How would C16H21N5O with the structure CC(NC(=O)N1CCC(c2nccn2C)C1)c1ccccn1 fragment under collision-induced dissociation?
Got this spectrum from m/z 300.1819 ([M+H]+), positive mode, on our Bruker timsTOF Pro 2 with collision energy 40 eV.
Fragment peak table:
strong (>30%): 106.0655 [C7H8N+] 152.1190 [C8H14N3+]
medium (5-30%): 95.0609 [C5H7N2+] 123.0923 [C7H11N2+] 149.0715 [C8H9N2O+]
weak (<5%): 78.0341 [C5H4N+] 83.0612 [C4H7N2+] 121.0766 [C7H9N2+] 135.0923 [C8H11N2+] 178.0985 [C9H12N3O+]
